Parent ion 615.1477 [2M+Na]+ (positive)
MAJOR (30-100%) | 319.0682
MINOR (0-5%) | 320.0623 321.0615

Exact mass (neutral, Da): 296.0795. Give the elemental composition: C14H14F2N2OS. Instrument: Bruker timsTOF Pro 2. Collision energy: 40 eV. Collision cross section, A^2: 234.6.
